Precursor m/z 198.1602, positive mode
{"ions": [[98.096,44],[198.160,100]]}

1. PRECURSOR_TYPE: [M+H]+
2. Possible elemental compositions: C10H19N3O (+0.6 ppm)
3. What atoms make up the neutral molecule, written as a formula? C10H19N3O
4. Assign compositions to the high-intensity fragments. 98.096 C6H12N+
5. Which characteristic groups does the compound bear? lactam; secondary amine; tertiary amine; piperidine; piperazine
6. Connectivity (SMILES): C1CNCC(=O)N1C1CCCN(C)C1
7. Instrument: Orbitrap ID-X
8. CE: 20% (normalized)
